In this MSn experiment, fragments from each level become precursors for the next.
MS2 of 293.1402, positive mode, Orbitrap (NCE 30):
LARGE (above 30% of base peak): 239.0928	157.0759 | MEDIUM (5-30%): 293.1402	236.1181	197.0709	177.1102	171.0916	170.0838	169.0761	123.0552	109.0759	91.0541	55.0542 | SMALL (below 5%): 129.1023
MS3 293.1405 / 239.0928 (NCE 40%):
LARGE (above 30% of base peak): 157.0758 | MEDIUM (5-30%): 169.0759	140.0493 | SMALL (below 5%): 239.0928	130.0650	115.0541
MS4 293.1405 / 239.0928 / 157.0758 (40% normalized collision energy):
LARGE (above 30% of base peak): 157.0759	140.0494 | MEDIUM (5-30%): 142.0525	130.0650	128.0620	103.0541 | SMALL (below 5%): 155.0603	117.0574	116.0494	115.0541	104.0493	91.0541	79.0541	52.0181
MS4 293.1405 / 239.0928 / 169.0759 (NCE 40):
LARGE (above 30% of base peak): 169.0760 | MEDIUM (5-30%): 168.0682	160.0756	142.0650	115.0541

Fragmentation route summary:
C17H17N4O+, minus C4H6 gives C13H11N4O+, minus C3H2N2O gives C10H9N2+
C17H17N4O+, minus C4H6 gives C13H11N4O+, minus C2H2N2O gives C11H9N2+
Name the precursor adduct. [M+H-H2O]+. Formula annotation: C17H18N4O2. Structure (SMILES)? OC(c1ccccc1)c1cnn(Cc2nc(CC3CC3)no2)c1.
